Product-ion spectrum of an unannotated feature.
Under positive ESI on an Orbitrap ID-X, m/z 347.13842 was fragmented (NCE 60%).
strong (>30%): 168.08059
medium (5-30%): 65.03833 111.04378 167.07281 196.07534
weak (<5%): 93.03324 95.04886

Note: [M+H]+ assumed; M = 347.13842 - 1.0073 = 346.1311 Da.
Q: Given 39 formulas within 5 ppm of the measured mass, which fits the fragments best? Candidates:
C11H16F2N8O3 -0.6 ppm, 100%
C15H19N6O2P +1.3 ppm, 100%
C21H18N2O3 -1.7 ppm, 100%
C14H15FN8O2 +2.7 ppm, 100%
Parsimony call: C21H18N2O3 (-1.7 ppm, RDBE 14) beats C11H16F2N8O3, which covers the fragments equally but needs more heteroatom kinds.
How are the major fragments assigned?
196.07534 C13H10NO+, loss of C8H9NO2
168.08059 C12H10N+, loss of C9H9NO3
167.07281 C12H9N+, loss of C9H10NO3
95.04886 C6H7O+, loss of C15H12N2O2
65.03833 C5H5+, loss of C16H14N2O3
Product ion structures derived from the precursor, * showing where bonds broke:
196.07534 *C(=O)N(c1ccccc1)c1ccccc1
168.08059 *N(c1ccccc1)c1ccccc1
167.07281 *N(c1ccccc1)c1ccccc1
95.04886 *Oc1cccc(*)c1
It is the C21H18N2O3 compound drawn as CC(=O)Nc1cccc(OC(=O)N(c2ccccc2)c2ccccc2)c1.
